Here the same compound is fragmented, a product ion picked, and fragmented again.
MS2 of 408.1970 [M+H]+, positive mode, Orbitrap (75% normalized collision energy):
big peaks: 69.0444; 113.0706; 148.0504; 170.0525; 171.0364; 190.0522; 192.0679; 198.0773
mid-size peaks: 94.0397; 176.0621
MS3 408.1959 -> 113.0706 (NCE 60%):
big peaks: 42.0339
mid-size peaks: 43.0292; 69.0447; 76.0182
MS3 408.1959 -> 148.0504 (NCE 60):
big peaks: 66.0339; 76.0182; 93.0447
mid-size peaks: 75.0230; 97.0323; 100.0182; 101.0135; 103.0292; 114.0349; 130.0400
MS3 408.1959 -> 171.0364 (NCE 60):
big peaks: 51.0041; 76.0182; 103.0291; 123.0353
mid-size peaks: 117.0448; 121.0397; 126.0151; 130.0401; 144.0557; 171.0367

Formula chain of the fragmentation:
C18H24F2N7O2+ -(C11H18F2N4O)-> C7H6N3O+
Q: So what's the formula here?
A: C18H23F2N7O2
Q: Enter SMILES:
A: CC1COCCN1c1nc(-c2cnc(N)cc2C(F)F)nc(N2CCOCC2)n1
